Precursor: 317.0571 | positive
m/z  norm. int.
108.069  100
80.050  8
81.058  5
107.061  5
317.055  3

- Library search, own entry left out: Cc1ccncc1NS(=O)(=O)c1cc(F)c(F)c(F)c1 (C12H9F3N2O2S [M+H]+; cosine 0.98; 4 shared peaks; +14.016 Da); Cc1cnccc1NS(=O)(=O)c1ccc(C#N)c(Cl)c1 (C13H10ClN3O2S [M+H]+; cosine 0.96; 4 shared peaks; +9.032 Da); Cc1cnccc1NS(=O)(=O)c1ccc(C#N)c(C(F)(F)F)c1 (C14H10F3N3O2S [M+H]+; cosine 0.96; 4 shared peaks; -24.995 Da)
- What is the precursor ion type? [M+H]+
- Determine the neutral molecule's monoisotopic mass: 316.0493
- Possible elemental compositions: C14H15F2O2PS (-0.1 ppm), C13H11F3N2O2S (+1.6 ppm), C9H11F3N2O7 (-6.4 ppm), C11H15ClF2O6 (-8.5 ppm), C8H10Cl2N10 (+9.9 ppm); 84 CHNOPSFCl formulas within 10 ppm
- Formula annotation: C13H11F3N2O2S
- Peak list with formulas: 108.069 C6H8N2+; 107.061 C6H7N2+; 80.050 C5H6N+
- Structure, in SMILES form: Cc1cnccc1NS(=O)(=O)c1ccc(C(F)(F)F)cc1
- Instrument: Bruker timsTOF Pro 2
- Which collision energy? 40 eV
- CCS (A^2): 170.8
